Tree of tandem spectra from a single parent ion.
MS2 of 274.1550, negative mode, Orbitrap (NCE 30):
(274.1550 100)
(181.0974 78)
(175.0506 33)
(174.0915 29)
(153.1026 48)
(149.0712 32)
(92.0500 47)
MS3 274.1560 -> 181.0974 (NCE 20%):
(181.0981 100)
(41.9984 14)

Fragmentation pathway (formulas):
C15H20N3O2- -(C6H7N)-> C9H13N2O2-
Q: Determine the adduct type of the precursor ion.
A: [M-H]-
Q: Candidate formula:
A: C15H21N3O2
Q: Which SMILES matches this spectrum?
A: Cc1ncccc1C(=O)NCC(=O)NC1CCCCC1
